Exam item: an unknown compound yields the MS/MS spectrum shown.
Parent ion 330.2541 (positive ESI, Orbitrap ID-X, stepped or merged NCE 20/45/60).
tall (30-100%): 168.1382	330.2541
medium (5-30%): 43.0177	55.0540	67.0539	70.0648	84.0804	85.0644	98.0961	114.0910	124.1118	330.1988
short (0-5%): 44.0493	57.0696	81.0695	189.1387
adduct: [M+H]+
formula: C20H31N3O
smiles: c1ccc(N2CCN(C3CCN(CC4CCCO4)CC3)CC2)cc1
